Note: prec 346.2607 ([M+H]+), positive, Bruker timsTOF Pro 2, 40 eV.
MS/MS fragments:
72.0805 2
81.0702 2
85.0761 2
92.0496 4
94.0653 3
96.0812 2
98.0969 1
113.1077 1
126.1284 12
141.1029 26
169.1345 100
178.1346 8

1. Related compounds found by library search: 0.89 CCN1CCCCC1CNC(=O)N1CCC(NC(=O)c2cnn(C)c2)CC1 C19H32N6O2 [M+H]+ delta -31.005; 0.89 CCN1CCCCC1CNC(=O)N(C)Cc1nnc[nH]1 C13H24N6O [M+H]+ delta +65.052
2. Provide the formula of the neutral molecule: C19H31N5O
3. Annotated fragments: 178.1346 C10H16N3+, 169.1345 C9H17N2O+, 141.1029 C7H13N2O+, 126.1284 C8H16N+, 92.0496 C6H6N+
4. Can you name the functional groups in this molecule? tertiary amine, urea, pyridine, piperidine, piperazine
5. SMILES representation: CCN1CCCCC1CNC(=O)N1CCN(Cc2cccnc2)CC1
